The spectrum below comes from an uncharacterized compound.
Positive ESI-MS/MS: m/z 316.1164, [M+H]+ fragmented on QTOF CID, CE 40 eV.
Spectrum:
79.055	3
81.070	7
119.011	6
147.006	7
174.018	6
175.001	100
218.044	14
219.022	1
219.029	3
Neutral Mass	315.1082
Precursor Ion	C15H17F3NO3+
Fragments	218.044 C9H7F3NO2+; 175.001 C7H2F3O2+; 81.070 C6H9+
Formula	C15H16F3NO3
Rdbe	7
Groups	amide, phenol, benzene ring, morpholine, aryl fluoride
Smiles	O1CCN(C(=O)c2cc(F)c(F)c(O)c2F)C2(CCCC2)C1
